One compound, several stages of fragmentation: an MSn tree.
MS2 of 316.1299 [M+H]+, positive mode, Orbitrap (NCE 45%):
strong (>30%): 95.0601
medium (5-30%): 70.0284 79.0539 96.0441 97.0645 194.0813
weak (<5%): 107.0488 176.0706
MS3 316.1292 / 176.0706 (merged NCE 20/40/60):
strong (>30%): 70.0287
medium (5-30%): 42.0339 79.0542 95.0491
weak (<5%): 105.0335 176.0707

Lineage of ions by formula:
C16H18N3O4+, minus C6H8N2O2 gives C10H10NO2+
Q: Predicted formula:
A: C16H17N3O4
Q: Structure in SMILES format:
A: C1CC2OC1C1C(=O)N(C(C)C(=O)Nc3ccncc3)C(=O)C21
